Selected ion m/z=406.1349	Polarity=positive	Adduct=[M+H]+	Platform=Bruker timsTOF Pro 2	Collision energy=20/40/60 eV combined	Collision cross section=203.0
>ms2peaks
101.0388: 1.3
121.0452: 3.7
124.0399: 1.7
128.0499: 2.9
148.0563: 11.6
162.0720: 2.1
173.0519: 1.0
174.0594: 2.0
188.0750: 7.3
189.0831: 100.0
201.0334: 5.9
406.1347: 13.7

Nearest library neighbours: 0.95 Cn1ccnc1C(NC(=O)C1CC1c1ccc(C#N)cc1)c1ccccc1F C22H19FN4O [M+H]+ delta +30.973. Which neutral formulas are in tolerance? C18H20FN5O3S (+1.3 ppm), C14H25F2NO8S (+1.8 ppm), C13H25ClFN3O8 (-9.4 ppm); 150 CHNOPSFCl formulas within 10 ppm. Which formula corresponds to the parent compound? C18H20FN5O3S. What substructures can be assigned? amide; sulfonamide; benzene ring; imidazole; aryl fluoride. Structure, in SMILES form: c1cc(F)cc(C(NC(=O)c2cc(S(=O)(=O)NC)cn2C)c2nccn2C)c1.
